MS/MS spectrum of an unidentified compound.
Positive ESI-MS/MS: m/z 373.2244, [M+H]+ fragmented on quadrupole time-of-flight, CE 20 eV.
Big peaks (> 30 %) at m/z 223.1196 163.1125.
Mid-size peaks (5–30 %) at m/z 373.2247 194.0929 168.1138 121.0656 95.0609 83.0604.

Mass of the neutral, [M+H]+ basis: 373.2244 - 1.0073 = 372.2171 Da
Mass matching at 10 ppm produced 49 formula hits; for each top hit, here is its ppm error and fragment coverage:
C17H29FN4O4 -0.4 ppm, 100%
C13H28N10OS +0.8 ppm, 100%
C18H33N2O4P -1.8 ppm, 100%
C20H28N4O3 +2.6 ppm, 100%
Coverage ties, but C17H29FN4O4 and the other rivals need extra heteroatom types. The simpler C20H28N4O3 is right (+2.6 ppm; RDBE 9).
Identify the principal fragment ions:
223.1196 C10H15N4O2+, loss of C10H14O
194.0929 C9H12N3O2+, loss of C11H17NO
168.1138 C8H14N3O+, loss of C12H15NO2
163.1125 C11H15O+, loss of C9H14N4O2
121.0656 C8H9O+, loss of C12H20N4O2
95.0609 C5H7N2+, loss of C15H22N2O3
83.0604 C4H7N2+, loss of C16H22N2O3
Fragmentation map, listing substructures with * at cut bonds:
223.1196 *CNC(=O)N1CCOC(c2cnn(C)c2)C1
194.0929 *C(=O)N1CCOC(c2cnn(C)c2)C1
168.1138 *N1CCOC(c2cnn(C)c2)C1
163.1125 *Cc1ccc(OCCC)cc1C
The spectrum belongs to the C20H28N4O3 compound CCCOc1ccc(CNC(=O)N2CCOC(c3cnn(C)c3)C2)c(C)c1.
